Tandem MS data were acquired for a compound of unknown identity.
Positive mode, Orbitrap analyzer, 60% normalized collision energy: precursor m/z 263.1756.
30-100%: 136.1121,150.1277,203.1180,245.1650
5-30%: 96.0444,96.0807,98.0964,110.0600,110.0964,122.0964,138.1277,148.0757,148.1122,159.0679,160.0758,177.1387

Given [M+H]+, one obtains M = 263.1756 - 1.0073 = 262.1683 Da.
Entry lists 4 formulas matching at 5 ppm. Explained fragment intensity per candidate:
C15H22N2O2 +0.7 ppm, 100%
C12H23FN2O3 -3.6 ppm, 21%
C10H23ClN6 +4.0 ppm, 29%
The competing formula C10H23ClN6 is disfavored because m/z 245.1650, explained by C15H22N2O2 as C15H21N2O+, is not a subformula ion of it.
The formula C15H22N2O2 best accounts for the observed fragments, at +0.7 ppm and RDBE 6.
Observed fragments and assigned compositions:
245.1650 C15H21N2O+, loss of water (H2O)
203.1180 C12H15N2O+, loss of C3H8O
177.1387 C11H17N2+, loss of C4H6O2
150.1277 C10H16N+, loss of C5H7NO2
138.1277 C9H16N+, loss of C6H7NO2
136.1121 C9H14N+, loss of C6H9NO2
96.0807 C6H10N+, loss of C9H13NO2
Which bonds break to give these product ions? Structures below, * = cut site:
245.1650 *[N+]12CCCC3CN4C(=O)C=CCC4C(CCC1)C32
Biosynthetic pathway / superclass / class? Alkaloids / Lysine alkaloids / Quinolizidine alkaloids
Which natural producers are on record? Sophora flavescens, Sophora tonkinensis, Sophora davidii and 4 more
Confirmed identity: Oxysophocarpine, C15H22N2O2, C12C3CCC[N+]1([O-])CCCC2C1CC=CC(=O)N1C3
